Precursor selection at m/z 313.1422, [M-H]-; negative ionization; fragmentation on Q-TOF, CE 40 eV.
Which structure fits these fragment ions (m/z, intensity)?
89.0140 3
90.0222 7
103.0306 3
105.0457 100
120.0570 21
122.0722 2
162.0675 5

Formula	C15H18N6O2
Smiles	CN(CC1OCCC1c1ncn[nH]1)C(=O)c1ccc(C#N)n1C
